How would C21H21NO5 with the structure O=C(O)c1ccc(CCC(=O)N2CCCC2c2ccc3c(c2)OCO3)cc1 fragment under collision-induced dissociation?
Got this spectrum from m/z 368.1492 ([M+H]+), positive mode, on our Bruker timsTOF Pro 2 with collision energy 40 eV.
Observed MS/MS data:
Medium [5-30%]: 105.071 [C8H9+] 115.055 [C9H7+] 131.050 [C9H7O+] 135.045 [C8H7O2+] 149.060 [C9H9O2+]
Strong [>30%]: 117.071 [C9H9+] 145.066 [C10H9O+] 175.076 [C11H11O2+]
Collision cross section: 189.9
